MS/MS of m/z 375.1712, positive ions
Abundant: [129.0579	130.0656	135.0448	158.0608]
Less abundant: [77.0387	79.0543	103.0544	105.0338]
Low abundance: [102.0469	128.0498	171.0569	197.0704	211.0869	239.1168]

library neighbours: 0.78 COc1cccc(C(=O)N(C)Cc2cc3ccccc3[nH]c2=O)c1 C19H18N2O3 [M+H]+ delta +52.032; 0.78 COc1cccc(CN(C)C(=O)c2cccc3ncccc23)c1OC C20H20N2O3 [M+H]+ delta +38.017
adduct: [M+H]+
neutral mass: 374.1630
candidate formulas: C17H28Cl2N4O (-0.2 ppm), C23H22N2O3 (+2.4 ppm), C18H20F2N6O (-7.3 ppm), C13H32ClN4O2PS (-8.8 ppm); 90 CHNOPSFCl formulas within 10 ppm
formula: C23H22N2O3
smiles: C1CCC(N(Cc2ccc3c(c2)OCO3)C(=O)c2cccc3ncccc23)C1
instrument: Bruker timsTOF Pro 2
collision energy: 60 eV
ccs: 185.6
